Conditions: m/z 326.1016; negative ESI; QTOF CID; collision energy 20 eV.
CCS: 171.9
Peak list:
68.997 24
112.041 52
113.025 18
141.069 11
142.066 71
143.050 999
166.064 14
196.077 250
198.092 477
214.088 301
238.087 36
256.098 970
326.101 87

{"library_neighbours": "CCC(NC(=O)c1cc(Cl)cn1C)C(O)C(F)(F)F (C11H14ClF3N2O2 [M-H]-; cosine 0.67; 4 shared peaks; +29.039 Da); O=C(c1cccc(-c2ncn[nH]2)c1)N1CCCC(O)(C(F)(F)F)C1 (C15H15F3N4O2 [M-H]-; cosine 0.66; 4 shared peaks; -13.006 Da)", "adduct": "[M-H]-", "candidate_formulas": "C11H22NO8P (+1.8 ppm), C16H16F3NO3 (+2.0 ppm), C10H18FN3O8 (+3.3 ppm), C14H21N3O2S2 (+4.2 ppm); 54 CHNOPSFCl formulas within 10 ppm", "formula": "C16H16F3NO3", "fragments": "256.098 C15H14NO3-; 214.088 C13H12NO2-; 198.092 C13H12NO-; 196.077 C13H10NO-; 143.050 C10H7O-", "smiles": "CC(O)(CNC(=O)COc1ccc2ccccc2c1)C(F)(F)F"}
